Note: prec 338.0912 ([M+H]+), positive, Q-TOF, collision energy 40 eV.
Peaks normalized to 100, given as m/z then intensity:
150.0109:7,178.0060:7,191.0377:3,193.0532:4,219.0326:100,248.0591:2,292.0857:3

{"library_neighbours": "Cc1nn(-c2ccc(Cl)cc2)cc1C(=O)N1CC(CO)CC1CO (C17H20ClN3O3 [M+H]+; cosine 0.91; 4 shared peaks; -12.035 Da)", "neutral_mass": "337.0829", "formula": "C15H16ClN3O4", "fragments": "292.0857 C14H15ClN3O2+; 219.0326 C11H8ClN2O+; 193.0532 C10H10ClN2+", "smiles": "Cc1nn(-c2ccc(Cl)cc2)cc1C(=O)NCCC(O)C(=O)O", "name": "(2S)-4-{[1-(4-chlorophenyl)-3-methyl-1H-pyrazol-4-yl]formamido}-2-hydroxybutanoic acid"}
